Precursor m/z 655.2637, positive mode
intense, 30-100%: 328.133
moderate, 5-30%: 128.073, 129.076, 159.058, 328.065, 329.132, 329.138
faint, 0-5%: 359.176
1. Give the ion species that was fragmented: [2M+H]+
2. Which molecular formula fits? C19H18FNO3
3. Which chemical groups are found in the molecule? carboxylic acid; amide; benzene ring; piperidine; pyrrolidine; aryl fluoride
4. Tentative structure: O=C(O)C1C2CN(C(=O)CCc3ccc(F)c4ccccc34)CC21
5. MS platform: Bruker timsTOF Pro 2
6. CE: 40 eV
7. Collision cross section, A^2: 248.6
